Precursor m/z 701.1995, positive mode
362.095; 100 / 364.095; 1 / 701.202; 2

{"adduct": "[2M+Na]+", "neutral_mass": "339.1053", "formula": "C15H18FN3O3S", "rdbe": "8", "instrument": "Bruker timsTOF Pro 2", "collision_energy": "20 eV", "ccs": "249.4"}
